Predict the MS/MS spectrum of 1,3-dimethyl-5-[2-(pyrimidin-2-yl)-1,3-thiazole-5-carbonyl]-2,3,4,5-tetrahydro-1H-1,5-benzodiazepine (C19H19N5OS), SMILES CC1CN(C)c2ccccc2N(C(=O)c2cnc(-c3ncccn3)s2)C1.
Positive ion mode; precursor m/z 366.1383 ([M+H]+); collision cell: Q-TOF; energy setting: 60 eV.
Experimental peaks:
92.050 : 175
106.040 : 95
119.061 : 71
123.002 : 27
131.062 : 65
133.076 : 1000
144.082 : 31
145.078 : 49
146.087 : 60
147.092 : 74
149.071 : 89
159.092 : 59
161.072 : 372
162.013 : 624
164.028 : 84
190.008 : 80
